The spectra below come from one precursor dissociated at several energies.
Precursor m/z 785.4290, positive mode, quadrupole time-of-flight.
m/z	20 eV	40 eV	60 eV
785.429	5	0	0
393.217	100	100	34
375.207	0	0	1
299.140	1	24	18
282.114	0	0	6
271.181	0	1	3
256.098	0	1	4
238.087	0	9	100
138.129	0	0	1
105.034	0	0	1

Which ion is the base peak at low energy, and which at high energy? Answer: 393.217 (C24H29N2O3+) and 238.087 (C15H12NO2+), respectively.
Question: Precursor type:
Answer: [2M+H]+
Question: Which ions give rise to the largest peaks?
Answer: 393.217 C24H29N2O3+, 299.140 C17H19N2O3+, 238.087 C15H12NO2+
Question: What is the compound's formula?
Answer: C24H28N2O3
Question: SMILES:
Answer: c1c(C(=O)N2CCOC3(CCCCC3)C2)ccc(C)c1NC(=O)c1ccccc1
Question: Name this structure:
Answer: N-(2-methyl-5-{1-oxa-4-azaspiro[5.5]undecane-4-carbonyl}phenyl)benzamide
